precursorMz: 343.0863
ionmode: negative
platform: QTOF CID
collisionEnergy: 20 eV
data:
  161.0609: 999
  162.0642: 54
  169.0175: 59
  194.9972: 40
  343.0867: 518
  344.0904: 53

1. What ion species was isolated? [M-H]-
2. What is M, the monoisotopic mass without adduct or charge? 344.0928
3. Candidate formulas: C19H12F4N2 (-0.2 ppm), C18H17ClN2O3 (+2.3 ppm), C11H14ClFN8O2 (+6.8 ppm); 93 CHNOPSFCl formulas within 10 ppm
4. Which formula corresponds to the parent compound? C18H17ClN2O3
5. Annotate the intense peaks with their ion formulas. 194.9972 C8H4ClN2O2-; 169.0175 C7H6ClN2O-; 161.0609 C10H9O2-
6. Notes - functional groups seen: amide; benzene ring; aryl chloride
7. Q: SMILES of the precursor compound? c12cc(C)c(C)cc1C(C(=O)Nc1cc(C(N)=O)ccc1Cl)CO2
